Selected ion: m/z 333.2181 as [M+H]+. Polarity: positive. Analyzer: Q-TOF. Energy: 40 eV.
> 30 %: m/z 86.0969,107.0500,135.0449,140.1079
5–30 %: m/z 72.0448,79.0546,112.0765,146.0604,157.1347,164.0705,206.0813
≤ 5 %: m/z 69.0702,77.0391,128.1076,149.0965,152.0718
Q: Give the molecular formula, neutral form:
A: C19H28N2O3
Q: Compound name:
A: N-[3-oxo-3-(piperidin-1-yl)propyl]-2-[2-(propan-2-yloxy)phenyl]acetamide
Q: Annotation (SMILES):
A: CC(C)Oc1ccccc1CC(=O)NCCC(=O)N1CCCCC1
